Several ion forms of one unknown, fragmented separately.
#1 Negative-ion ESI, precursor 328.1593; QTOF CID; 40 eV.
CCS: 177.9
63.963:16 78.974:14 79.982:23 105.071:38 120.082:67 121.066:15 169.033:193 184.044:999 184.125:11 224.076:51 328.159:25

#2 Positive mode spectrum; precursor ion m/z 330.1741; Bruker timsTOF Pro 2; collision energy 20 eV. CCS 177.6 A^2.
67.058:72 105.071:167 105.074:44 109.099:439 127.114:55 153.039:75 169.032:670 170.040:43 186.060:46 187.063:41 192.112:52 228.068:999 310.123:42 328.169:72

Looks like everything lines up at 329.1666 from 328.1593 as [M-H]-, 329.1668 from 330.1741 as [M+H]+ neutral.
Formula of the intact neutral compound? C16H27NO4S. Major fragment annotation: from the [M+H]+ precursor, 228.068 C10H14NO3S+; 169.032 C8H9O2S+; 153.039 C8H9OS+; 127.114 C8H15O+; 105.071 C8H9+. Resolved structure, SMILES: Cc1ccc(C)c(S(=O)(=O)NC(CO)CC(O)C(C)(C)C)c1.
